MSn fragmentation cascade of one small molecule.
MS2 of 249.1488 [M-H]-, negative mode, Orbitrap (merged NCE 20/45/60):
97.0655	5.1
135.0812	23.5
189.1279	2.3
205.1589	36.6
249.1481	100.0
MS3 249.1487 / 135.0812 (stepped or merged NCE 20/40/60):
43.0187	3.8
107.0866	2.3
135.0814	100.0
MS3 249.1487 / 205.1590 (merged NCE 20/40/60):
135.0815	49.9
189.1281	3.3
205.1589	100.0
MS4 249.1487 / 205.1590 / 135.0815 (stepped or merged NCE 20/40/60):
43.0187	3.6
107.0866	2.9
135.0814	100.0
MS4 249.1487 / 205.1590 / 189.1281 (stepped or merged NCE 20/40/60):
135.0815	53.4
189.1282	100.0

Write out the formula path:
C15H21O3-, minus C6H10O2 gives C9H11O-
C15H21O3-, minus CO2 gives C14H21O-, minus C5H10 gives C9H11O-
C15H21O3-, minus CO2 gives C14H21O-, minus CH4 gives C13H17O-
Formula: C15H22O3
Class: Sesquiterpenoids
Smiles: C=C(C(=O)O)C1CCC2(C)CCCC(=C)C2C1O
